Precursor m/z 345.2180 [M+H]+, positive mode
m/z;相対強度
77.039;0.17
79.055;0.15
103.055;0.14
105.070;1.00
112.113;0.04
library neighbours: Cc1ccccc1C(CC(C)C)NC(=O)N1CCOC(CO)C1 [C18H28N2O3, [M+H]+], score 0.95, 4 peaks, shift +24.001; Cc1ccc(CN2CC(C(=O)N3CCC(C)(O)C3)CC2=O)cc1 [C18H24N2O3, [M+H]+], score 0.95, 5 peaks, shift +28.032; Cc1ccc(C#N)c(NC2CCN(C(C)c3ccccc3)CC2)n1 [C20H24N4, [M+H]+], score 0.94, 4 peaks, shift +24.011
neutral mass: 344.2100
candidate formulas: C20H28N2O3 (+2.1 ppm), C20H28F4 (-5.8 ppm), C25H28O (-9.6 ppm); 27 CHNOPSFCl formulas within 10 ppm
formula: C20H28N2O3
precursor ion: C20H29N2O3+
fragments: 112.113 C7H14N+, 105.070 C8H9+, 103.055 C8H7+, 79.055 C6H7+, 77.039 C6H5+
diagnostic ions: 77.039 = phenyl
groups: amide; lactam; alcohol; benzene ring
name: N-cyclopropyl-N-(2-hydroxy-2-methylpropyl)-1-[(4-methylphenyl)methyl]-5-oxopyrrolidine-3-carboxamide
smiles: Cc1ccc(CN2CC(C(=O)N(CC(C)(C)O)C3CC3)CC2=O)cc1
instrument: Bruker timsTOF Pro 2
collision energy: 60 eV
ccs: 184.8
